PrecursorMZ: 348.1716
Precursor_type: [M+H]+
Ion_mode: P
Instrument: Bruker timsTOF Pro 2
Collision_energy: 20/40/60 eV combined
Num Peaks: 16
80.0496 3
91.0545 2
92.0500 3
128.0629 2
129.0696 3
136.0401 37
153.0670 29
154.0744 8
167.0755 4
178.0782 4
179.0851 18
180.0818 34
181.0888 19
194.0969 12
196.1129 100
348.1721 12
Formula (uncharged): C21H21N3O2
Propose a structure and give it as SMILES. Cc1ccc(CC(NC(=O)c2c[nH]c(C)cc2=O)c2cccnc2)cc1
